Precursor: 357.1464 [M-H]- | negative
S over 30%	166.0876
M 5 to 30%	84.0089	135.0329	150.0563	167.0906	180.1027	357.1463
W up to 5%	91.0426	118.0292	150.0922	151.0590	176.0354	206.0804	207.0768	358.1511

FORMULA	C19H22N2O5
FRAGMENTS	180.1027 C10H14NO2-; 166.0876 C9H12NO2-; 150.0563 C8H8NO2-; 135.0329 C7H5NO2-; 84.0089 C3H2NO2-
NAME	methyl 4-(2-{1,3-dioxo-2-azaspiro[4.5]decan-2-yl}acetamido)benzoate
SMILES	COC(=O)c1ccc(NC(=O)CN2C(=O)CC3(CCCCC3)C2=O)cc1
INSTRUMENT	Bruker timsTOF Pro 2
COLLISION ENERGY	40 eV
CCS	192.8
